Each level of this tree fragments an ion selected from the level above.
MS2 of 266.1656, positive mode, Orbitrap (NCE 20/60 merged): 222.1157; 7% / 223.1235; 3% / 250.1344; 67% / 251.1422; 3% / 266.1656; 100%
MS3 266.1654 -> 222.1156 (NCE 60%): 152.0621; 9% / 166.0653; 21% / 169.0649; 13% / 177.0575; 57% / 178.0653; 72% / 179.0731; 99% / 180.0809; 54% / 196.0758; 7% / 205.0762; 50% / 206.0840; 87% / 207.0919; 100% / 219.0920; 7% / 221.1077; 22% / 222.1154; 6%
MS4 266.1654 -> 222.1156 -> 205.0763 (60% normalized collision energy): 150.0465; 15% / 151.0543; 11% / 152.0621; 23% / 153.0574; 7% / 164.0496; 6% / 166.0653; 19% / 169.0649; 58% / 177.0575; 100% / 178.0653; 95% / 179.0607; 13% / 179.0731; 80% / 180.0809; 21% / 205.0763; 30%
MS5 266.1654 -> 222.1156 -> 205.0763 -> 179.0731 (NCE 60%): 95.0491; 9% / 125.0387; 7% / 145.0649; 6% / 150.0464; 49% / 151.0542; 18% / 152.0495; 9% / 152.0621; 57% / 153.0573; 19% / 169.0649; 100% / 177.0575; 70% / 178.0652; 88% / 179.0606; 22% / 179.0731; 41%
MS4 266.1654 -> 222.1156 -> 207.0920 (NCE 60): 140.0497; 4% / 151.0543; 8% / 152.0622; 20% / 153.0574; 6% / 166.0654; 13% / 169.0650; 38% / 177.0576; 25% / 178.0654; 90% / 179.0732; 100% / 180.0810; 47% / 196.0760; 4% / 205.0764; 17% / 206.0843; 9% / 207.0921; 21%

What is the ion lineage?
C17H20N3+ -(C2H6N)-> C15H14N2+ -(CH5)-> C14H9N2+ -(CN)-> C13H9N+
C17H20N3+ -(C2H6N)-> C15H14N2+ -(CH3)-> C14H11N2+
Which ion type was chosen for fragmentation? [M+H]+. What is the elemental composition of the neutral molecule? C17H19N3. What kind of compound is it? Benzoquinolines. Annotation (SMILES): c1cc(N(C)C)cc2nc3cc(N(C)C)ccc3cc12. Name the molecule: Acridine orange.
